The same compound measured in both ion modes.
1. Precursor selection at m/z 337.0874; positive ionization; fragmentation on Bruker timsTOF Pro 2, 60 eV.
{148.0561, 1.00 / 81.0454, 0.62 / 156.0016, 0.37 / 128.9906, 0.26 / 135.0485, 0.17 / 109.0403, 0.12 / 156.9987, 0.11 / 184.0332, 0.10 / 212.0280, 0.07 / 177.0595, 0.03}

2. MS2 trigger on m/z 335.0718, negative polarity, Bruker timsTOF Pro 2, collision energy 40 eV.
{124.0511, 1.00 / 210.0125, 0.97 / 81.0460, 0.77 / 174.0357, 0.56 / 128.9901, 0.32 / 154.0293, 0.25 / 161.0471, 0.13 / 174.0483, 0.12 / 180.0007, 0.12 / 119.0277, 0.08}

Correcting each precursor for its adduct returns 336.0801 from 337.0874 as [M+H]+; 336.0791 from 335.0718 as [M-H]-.
Determine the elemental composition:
C15H14ClFN4O2
Give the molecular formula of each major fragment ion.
from the [M-H]- precursor, 210.0125 C10H6ClFNO-; 174.0357 C10H5FNO-; 128.9901 C6H3ClF-; 124.0511 C5H6N3O-; 81.0460 C4H5N2-
Deduced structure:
O=C(Cc1ccn[nH]1)NC1CC(=O)N(c2ccc(Cl)c(F)c2)C1
Record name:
N-[1-(4-chloro-3-fluorophenyl)-5-oxopyrrolidin-3-yl]-2-(1H-pyrazol-5-yl)acetamide
